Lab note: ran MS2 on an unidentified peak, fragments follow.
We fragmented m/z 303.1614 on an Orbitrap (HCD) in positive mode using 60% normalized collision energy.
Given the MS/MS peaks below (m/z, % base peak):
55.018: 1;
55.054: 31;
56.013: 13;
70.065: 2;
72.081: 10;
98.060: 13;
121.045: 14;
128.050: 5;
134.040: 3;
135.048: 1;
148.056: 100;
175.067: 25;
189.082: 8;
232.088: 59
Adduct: [M+H]+
Neutral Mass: 302.1543
Precursor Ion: C16H20FN4O+
Fragments: 232.088 C12H11FN3O+, 175.067 C10H8FN2+, 55.054 C4H7+
Neutral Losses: C4H9N (pyrrolidine) to 232.088
Diagnostic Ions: 70.065 = pyrrolinium (proline/pyrrolidine immonium)
Formula: C16H19FN4O
Rdbe: 9
Groups: urea; benzene ring; pyrrolidine; imidazole; aryl fluoride
Smiles: Cc1nccn1-c1ccc(F)cc1CNC(=O)N1CCCC1
